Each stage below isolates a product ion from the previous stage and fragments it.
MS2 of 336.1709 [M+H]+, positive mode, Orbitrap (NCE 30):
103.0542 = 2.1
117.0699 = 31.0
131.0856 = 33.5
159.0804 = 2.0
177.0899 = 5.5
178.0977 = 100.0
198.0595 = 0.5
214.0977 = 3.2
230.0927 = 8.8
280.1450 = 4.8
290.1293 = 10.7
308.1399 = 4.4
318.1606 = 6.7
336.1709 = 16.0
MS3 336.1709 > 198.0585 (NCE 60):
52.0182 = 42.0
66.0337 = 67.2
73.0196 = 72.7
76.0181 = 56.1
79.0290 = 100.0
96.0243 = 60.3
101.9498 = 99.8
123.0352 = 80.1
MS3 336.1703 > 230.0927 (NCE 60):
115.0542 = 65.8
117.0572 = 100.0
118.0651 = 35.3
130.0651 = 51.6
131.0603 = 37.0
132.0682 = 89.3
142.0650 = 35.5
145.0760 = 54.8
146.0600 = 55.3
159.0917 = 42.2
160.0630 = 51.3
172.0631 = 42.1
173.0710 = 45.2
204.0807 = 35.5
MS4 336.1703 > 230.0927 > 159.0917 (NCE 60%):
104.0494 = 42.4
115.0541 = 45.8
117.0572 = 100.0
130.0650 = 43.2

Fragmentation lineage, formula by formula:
C20H22N3O2+ -(C8H10)-> C12H12N3O2+ -(C2HNO2)-> C10H11N2+
Formula: C20H21N3O2
Smiles: O=C1NCCN1c1cccc(NC(=O)C2(c3ccccc3)CCC2)c1
